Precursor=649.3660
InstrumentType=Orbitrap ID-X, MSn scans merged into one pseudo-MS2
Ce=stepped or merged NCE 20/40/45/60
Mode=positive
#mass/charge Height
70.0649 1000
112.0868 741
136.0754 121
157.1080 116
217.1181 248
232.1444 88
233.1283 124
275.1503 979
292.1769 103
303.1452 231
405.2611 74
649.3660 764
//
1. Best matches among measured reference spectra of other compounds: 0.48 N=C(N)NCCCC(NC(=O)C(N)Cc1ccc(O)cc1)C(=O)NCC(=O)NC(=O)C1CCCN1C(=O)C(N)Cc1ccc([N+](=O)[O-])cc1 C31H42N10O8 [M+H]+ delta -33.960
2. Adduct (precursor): [M+H]+
3. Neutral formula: C30H48N8O8
4. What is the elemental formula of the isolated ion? C30H49N8O8+
5. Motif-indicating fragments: 136.0754 = tyrosine immonium; 70.0649 = pyrrolinium (proline/pyrrolidine immonium)
6. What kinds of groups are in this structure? carboxylic acid; amide; phenol; alcohol; primary amine; guanidine; benzene ring
7. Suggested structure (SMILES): c1cc(CC(NC(=O)C(N)CCCN=C(N)N)C(=O)NC(CC(C)C)C(=O)N2CCCC2C(=O)NC(C(=O)O)C(C)O)ccc1O
8. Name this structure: proctolin
